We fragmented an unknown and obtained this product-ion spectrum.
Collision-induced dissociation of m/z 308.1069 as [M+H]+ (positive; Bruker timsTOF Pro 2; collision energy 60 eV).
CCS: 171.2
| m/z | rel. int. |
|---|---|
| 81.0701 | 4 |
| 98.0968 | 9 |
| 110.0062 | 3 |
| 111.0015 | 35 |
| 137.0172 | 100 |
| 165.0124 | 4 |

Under [M+H]+, neutral M equals 308.1069 - 1.0073 = 307.0996 Da.
Of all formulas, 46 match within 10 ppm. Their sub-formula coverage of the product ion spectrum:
C14H17N3O3S +1.8 ppm, 100%
C9H12F3N7O2 -2.7 ppm, 100%
C11H15F2N3O5 +5.4 ppm, 100%
NOTE: C14H17N3O3S and C9H12F3N7O2 tie on coverage -> reporting C14H17N3O3S (+1.8 ppm, RDBE 8)
Proposed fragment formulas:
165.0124 C7H5N2OS+, loss of C7H13NO2
137.0172 C6H5N2S+, loss of C8H13NO3
98.0968 C6H12N+, loss of C8H6N2O3S
81.0701 C6H9+, loss of C8H9N3O3S
Matched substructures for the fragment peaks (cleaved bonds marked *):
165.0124 *C(=O)Cc1cn2ccsc2n1
137.0172 *Cc1cn2ccsc2n1
98.0968 *NC1(*)CCCCC1
81.0701 *C1(*)CCCCC1
We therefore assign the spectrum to O=C(Cc1cn2ccsc2n1)NC1(C(=O)O)CCCCC1, a compound of formula C14H17N3O3S.
